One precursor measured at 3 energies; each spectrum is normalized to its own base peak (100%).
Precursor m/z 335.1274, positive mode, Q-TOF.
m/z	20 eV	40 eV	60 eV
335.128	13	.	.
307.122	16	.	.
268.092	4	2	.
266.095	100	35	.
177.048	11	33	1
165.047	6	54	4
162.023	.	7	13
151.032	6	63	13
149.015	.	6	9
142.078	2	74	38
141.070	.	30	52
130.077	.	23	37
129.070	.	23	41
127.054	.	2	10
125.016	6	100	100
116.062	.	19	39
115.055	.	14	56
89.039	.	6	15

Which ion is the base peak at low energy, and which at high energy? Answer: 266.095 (C14H17ClNO2+) and 125.016 (C7H6Cl+), respectively.
1. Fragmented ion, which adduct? [M+H]+
2. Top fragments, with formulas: 266.095 C14H17ClNO2+, 177.048 C11H10Cl+, 165.047 C10H10Cl+, 162.023 C10H7Cl+, 151.032 C9H8Cl+, 142.078 C11H10+, 141.070 C11H9+, 130.077 C10H10+
3. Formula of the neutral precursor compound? C16H19ClN4O2
4. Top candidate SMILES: c1cc(Cl)ccc1C1CN(C(=O)CCn2ccnn2)CC1CO
